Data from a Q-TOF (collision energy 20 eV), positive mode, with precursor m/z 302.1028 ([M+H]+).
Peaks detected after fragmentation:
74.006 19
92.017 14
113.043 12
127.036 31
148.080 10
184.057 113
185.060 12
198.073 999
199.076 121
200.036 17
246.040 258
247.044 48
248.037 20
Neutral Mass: 301.0948
Precursor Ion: C14H18F2NO2S+
Fragments: 246.040 C10H10F2NO2S+; 198.073 C10H10F2NO+; 184.057 C9H8F2NO+; 127.036 C7H5F2+
Formula: C14H17F2NO2S
Rdbe: 6
Groups: amide, benzene ring, aryl fluoride
Smiles: CC1(C)CS(=O)CCN1C(=O)Cc1c(F)cccc1F
